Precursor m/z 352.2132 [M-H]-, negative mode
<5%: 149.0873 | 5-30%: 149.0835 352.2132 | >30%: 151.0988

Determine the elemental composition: C20H27N5O. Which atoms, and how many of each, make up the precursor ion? C20H26N5O-. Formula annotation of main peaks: 151.0988 C7H11N4-, 149.0835 C7H9N4-. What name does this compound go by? 1-(1-benzylpiperidine-3-carbonyl)-4-(4H-1,2,4-triazol-3-yl)piperidine. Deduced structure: O=C(C1CCCN(Cc2ccccc2)C1)N1CCC(c2nnc[nH]2)CC1. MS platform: Bruker timsTOF Pro 2. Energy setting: 40 eV. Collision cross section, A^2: 212.2.
